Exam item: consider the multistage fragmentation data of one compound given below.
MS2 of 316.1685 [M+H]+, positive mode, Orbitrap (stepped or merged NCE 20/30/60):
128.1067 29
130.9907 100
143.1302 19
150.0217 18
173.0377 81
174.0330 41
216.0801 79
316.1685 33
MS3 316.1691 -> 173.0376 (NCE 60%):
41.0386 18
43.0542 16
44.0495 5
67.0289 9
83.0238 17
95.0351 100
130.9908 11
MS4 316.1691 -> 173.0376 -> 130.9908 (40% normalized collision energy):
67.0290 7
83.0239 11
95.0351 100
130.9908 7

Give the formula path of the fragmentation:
C14H26N3O3S+ -(C8H17NO)-> C6H9N2O2S+ -(C3H6)-> C3H3N2O2S+
{"formula": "C14H25N3O3S", "name": "2-(propan-2-yl)-4-{[1-(propan-2-yl)-1H-pyrazol-4-yl]sulfonyl}-1,4-oxazepane", "smiles": "CC(C)C1CN(S(=O)(=O)c2cnn(C(C)C)c2)CCCO1"}
